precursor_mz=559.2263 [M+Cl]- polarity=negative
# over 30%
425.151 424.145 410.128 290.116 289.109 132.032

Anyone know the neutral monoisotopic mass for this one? 524.2570. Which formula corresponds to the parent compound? C27H36N6O3S. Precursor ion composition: C27H36ClN6O3S-. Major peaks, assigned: 424.145 C21H22N5O3S-, 289.109 C17H13N4O-. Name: Fedratinib. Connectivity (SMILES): Cc1cnc(Nc2ccc(OCCN3CCCC3)cc2)nc1Nc1cccc(S(=O)(=O)NC(C)(C)C)c1. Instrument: Orbitrap ID-X. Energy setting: 60% (normalized).
